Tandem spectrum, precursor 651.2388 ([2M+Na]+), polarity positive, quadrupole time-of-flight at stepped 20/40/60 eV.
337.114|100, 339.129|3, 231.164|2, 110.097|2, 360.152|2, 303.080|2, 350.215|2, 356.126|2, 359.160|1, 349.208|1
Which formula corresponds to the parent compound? C15H17F3N2O2. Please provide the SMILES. O=C(c1ncccc1C(F)(F)F)N1CCC(O)C12CCCC2.
